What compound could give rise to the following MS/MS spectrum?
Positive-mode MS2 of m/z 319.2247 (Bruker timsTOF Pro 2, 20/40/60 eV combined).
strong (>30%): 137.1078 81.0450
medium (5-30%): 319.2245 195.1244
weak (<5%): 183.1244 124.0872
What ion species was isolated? [M+H]+
exact_mass_neutral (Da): 318.2168
Label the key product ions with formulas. 195.1244 C9H15N4O+, 137.1078 C8H13N2+, 81.0450 C4H5N2+
m/z 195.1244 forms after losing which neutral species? C7H12N2
Molecular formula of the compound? C16H26N6O
Count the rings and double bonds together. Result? 7
Substructure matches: tertiary amine, morpholine, pyrazole
Identify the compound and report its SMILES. n1cc(CN2CCOC(c3nncn3CC)C2)cn1C(C)(C)C
What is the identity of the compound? 4-[(1-tert-butyl-1H-pyrazol-4-yl)methyl]-2-(4-ethyl-4H-1,2,4-triazol-3-yl)morpholine
